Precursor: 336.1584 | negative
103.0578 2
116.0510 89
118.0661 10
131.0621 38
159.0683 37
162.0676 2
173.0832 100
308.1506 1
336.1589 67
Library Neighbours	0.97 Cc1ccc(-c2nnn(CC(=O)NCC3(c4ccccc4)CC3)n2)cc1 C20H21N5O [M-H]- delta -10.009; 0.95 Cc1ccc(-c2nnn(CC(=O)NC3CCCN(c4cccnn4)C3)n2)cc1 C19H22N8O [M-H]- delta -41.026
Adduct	[M-H]-
Formula	C17H19N7O
Precursor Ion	C17H18N7O-
Smiles	Cc1ccc(-c2nnn(CC(=O)NC3CCc4nccn4C3)n2)cc1
Instrument	Bruker timsTOF Pro 2
Collision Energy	20/40/60 eV combined
Ccs	190.5
